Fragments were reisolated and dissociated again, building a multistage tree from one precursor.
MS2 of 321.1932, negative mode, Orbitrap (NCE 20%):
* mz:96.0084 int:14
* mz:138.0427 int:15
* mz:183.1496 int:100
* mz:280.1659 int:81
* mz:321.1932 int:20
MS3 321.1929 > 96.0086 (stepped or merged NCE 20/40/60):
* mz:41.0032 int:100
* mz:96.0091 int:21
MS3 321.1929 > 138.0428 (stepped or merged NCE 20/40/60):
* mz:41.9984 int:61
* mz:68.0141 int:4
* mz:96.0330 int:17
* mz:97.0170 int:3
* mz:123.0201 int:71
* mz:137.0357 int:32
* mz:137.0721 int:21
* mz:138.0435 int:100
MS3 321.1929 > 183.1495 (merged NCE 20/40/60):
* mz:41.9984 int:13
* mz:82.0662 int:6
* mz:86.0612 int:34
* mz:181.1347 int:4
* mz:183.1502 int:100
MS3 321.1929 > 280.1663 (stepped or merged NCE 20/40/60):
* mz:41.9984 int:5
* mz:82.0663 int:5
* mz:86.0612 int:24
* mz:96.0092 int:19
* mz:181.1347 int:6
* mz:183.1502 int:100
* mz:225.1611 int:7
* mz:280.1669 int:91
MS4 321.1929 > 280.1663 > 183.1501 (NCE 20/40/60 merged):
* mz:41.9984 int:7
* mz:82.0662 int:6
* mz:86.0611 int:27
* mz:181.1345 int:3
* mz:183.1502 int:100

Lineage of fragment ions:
C16H25N4O3- -(C10H19N2O)-> C6H6N2O2-
C16H25N4O3- -(C6H6N2O2)-> C10H19N2O-
C16H25N4O3- -(C2H3N)-> C14H22N3O3- -(C4H3NO2)-> C10H19N2O-
Ion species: [M-H]-. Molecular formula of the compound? C16H26N4O3. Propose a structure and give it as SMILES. C(C)(C)C(=O)NCC1CCCN(C(=O)Nc2c(C)noc2C)C1.
